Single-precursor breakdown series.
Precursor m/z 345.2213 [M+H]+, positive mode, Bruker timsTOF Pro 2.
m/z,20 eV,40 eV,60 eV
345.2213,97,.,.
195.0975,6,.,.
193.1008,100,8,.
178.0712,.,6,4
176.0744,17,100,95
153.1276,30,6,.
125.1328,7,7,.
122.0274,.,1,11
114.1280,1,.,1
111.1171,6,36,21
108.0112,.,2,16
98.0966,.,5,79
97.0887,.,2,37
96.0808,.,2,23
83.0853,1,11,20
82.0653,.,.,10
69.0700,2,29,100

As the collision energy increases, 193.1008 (C7H17N2O2S+) gives way to 69.0700 (C5H9+) as the dominant ion.
{"fragments": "193.1008 C7H17N2O2S+; 176.0744 C7H14NO2S+; 153.1276 C10H17O+; 122.0274 C3H8NO2S+; 111.1171 C8H15+; 108.0112 C2H6NO2S+; 98.0966 C6H12N+; 97.0887 C6H11N+", "formula": "C17H32N2O3S", "smiles": "CC1(C)CCCCC1CC(=O)NCC1CCN(S(C)(=O)=O)CC1", "name": "2-(2,2-dimethylcyclohexyl)-N-[(1-methanesulfonylpiperidin-4-yl)methyl]acetamide"}
